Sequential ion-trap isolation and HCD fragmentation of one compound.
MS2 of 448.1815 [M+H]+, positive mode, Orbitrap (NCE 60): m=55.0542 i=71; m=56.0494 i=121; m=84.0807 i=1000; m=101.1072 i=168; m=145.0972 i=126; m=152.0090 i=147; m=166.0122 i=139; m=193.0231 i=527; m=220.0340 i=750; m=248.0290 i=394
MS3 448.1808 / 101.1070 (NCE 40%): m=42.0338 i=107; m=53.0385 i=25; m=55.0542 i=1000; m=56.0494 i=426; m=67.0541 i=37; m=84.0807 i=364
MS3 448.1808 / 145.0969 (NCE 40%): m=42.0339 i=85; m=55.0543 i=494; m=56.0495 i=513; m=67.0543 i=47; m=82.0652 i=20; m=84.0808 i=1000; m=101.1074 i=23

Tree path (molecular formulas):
C21H27FN5O3S+, minus C16H14FN3O3S gives C5H13N2+
C21H27FN5O3S+, minus C15H14FN3OS gives C6H13N2O2+
Determine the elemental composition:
C21H26FN5O3S
In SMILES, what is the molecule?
CC(C)(C)OC(=O)NC1CCN(C(c2cccc(F)c2)c2sc3ncnn3c2O)CC1
